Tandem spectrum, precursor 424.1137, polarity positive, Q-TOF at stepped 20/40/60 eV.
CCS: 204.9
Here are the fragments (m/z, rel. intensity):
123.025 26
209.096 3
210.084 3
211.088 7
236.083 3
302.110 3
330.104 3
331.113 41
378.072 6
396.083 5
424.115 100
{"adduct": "[M+H]+", "neutral_mass": "423.1053", "precursor_ion": "C22H19FN3O3S+", "fragments": "396.083 C20H15FN3O3S+; 378.072 C20H13FN3O2S+; 123.025 C7H4FO+", "neutral_losses": "C2H4 (ethylene) to 396.083", "formula": "C22H18FN3O3S", "rdbe": "15", "groups": "amide; sulfone; benzene ring; imidazole; aryl fluoride", "smiles": "CCS(=O)(=O)c1ccc(F)c(C(=O)Nc2ccc(-c3nc4ccccc4[nH]3)cc2)c1"}
